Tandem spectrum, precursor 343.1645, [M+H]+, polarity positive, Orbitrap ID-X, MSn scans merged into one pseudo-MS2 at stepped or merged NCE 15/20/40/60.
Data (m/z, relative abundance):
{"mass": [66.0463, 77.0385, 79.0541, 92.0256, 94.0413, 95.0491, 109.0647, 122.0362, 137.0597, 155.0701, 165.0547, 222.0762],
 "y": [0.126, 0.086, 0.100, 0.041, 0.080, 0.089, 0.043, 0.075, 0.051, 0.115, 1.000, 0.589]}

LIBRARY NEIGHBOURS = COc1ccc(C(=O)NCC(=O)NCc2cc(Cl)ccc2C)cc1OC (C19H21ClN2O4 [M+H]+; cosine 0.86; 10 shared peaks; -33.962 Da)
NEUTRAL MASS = 342.1580
FORMULA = C19H22N2O4
FRAGMENTS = 222.0762 C11H12NO4+, 165.0547 C9H9O3+, 137.0597 C8H9O2+, 122.0362 C7H6O2+, 95.0491 C6H7O+, 94.0413 C6H6O+, 79.0541 C6H7+, 77.0385 C6H5+
DIAGNOSTIC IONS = 77.0385 = phenyl
RDBE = 10
SMILES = COc1ccc(C(=O)NCC(=O)Nc2cc(C)cc(C)c2)cc1OC
